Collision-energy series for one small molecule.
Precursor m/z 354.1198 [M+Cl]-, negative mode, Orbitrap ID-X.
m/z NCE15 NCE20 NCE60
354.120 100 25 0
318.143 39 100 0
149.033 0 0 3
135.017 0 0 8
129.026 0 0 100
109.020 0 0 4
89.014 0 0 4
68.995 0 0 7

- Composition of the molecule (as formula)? C14H20F3N3O2
- Connectivity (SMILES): CC1(C)CC(NC(=O)Cn2ccc(C(F)(F)F)n2)C(C)(C)O1
